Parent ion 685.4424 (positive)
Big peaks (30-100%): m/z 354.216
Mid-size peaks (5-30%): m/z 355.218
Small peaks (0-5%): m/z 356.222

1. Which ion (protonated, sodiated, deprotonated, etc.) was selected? [2M+Na]+
2. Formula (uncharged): C19H29N3O2
3. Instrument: Bruker timsTOF Pro 2
4. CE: 40 eV
5. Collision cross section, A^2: 267.0
